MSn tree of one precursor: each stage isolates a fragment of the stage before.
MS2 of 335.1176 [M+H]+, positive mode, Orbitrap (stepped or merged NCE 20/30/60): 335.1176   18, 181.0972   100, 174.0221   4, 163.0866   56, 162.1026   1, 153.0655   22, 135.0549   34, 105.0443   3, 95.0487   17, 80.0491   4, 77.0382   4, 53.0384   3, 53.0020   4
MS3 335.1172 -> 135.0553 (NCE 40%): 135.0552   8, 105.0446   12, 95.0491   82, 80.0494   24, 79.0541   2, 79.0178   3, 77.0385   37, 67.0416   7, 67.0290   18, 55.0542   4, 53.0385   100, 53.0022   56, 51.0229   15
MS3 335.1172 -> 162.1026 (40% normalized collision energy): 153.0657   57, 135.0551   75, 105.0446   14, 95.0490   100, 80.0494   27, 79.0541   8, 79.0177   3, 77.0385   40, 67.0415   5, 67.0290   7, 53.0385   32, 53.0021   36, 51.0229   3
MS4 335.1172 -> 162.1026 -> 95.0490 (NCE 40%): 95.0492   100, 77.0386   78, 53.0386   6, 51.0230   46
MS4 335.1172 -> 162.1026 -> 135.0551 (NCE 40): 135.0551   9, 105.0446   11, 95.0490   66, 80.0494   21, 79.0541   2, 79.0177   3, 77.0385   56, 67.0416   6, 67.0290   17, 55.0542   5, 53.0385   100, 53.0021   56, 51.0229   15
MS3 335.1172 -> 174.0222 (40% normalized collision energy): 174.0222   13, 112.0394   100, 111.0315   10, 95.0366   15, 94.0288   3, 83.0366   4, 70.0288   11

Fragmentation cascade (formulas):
C15H19N4O3S+ -(C8H12N2O2S)-> C7H7N2O+
C15H19N4O3S+ -(C6H7NO3S)-> C9H12N3+
Formula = C15H18N4O3S
Smiles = CCn1nc(C(=O)Nc2ccnc(S(C)(=O)=O)c2)cc1C1CC1
Name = 5-cyclopropyl-1-ethyl-N-(2-methanesulfonylpyridin-4-yl)-1H-pyrazole-3-carboxamide
